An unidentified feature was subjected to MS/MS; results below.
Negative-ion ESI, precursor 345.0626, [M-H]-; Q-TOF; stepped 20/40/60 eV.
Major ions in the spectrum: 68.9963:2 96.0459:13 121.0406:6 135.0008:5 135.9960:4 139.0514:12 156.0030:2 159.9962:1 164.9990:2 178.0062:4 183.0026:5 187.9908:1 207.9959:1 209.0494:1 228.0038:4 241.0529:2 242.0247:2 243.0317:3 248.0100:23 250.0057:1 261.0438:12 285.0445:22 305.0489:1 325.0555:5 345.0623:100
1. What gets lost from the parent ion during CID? FH (hydrogen fluoride) to 325.0555
2. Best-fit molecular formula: C15H14ClF3N2O2
3. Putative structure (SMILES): C(C(NC(=O)c1oc(C)nc1C)c1ccc(Cl)cc1)C(F)(F)F
